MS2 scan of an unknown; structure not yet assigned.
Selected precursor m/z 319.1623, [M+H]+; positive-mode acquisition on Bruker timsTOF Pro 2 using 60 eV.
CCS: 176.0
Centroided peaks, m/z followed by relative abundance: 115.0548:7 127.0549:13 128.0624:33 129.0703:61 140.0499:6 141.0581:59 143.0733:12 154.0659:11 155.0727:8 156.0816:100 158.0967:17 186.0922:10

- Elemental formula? C18H20F2N2O
- Can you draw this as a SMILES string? Cc1ccc2cc(C(=O)N3CCC(F)(F)C(C)C3)c(C)nc2c1
